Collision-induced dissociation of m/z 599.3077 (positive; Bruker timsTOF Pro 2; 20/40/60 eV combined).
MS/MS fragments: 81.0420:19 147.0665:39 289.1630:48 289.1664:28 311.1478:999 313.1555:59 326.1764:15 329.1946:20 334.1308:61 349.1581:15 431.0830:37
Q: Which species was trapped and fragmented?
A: [2M+Na]+
Q: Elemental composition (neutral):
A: C15H20N4O2
Q: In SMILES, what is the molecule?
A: CCN(CC)C(=O)CN(C)c1cc(=O)n2ccccc2n1
